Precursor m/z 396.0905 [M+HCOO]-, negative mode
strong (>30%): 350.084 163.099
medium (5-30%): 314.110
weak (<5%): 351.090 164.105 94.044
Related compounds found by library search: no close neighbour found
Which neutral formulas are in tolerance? C12H21N3O5S2 (+0.1 ppm), C15H18ClN5OS (+0.7 ppm), C13H17N7OS2 (-3.7 ppm); 99 CHNOPSFCl formulas within 10 ppm
Assigned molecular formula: C15H18ClN5OS
Formula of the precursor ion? C16H19ClN5O3S-
Can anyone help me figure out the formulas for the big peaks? 350.084 C15H17ClN5OS-, 314.110 C15H16N5OS-, 163.099 C8H11N4-
Observed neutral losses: CH2O2 (formic acid from the adduct) to 350.084
Give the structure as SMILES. O=C(NCCc1ccc(Cl)s1)N1CCN(c2cnccn2)CC1
Name: N-[2-(5-chlorothiophen-2-yl)ethyl]-4-(pyrazin-2-yl)piperazine-1-carboxamide
Instrument: Bruker timsTOF Pro 2
CE: 20 eV
Collision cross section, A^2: 195.1
